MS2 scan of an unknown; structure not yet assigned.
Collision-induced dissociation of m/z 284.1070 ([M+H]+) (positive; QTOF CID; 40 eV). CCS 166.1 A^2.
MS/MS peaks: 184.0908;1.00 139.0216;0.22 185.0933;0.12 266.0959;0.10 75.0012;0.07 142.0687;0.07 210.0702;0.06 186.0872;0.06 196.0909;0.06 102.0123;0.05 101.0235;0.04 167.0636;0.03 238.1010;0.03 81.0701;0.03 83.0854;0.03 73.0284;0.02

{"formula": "C12H17N3O3S", "smiles": "O=C(O)CCC(=O)Nc1nnc(C2CCCCC2)s1"}
